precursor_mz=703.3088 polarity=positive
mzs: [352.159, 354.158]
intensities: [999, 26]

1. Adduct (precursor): [2M+H]+
2. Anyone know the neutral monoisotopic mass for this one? 351.1504
3. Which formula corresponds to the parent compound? C18H25NO4S
4. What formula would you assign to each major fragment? 352.159 C18H26NO4S+
5. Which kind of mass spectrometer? Bruker timsTOF Pro 2
6. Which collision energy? 20 eV
7. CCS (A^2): 263.5
